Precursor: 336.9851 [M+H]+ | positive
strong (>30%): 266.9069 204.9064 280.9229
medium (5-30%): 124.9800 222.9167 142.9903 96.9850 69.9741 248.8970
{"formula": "C10H13BrN2O4S", "class": "Thiazoles", "smiles": "COC(=O)c1nc(NC(=O)OC(C)(C)C)sc1Br", "instrument": "Orbitrap ID-X", "collision_energy": "stepped or merged NCE 20/30/60"}
